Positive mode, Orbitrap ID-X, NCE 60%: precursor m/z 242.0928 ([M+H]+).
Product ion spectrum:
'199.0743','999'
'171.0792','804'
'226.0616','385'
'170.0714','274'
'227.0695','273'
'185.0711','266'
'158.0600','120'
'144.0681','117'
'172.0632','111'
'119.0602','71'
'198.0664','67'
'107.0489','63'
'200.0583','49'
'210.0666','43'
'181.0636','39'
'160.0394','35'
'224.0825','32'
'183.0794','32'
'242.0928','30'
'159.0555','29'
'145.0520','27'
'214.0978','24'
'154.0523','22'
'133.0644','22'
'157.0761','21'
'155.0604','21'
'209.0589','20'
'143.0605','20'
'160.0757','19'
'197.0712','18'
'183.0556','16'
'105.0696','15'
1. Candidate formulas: C5H13ClFN7O (+0.5 ppm), C13H11N3O2 (+1.6 ppm), C7H17Cl2N5 (-2.4 ppm), C10H12FN3O3 (-3.1 ppm), C10H15ClF3N (+4.2 ppm); 6 CHNOPSFCl formulas within 5 ppm
2. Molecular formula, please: C13H11N3O2
3. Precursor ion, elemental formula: C13H12N3O2+
4. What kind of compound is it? Indoles and derivatives / Indolines
5. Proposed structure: [nH]1cncc1C=C1C(=O)Nc2ccc(OC)cc21
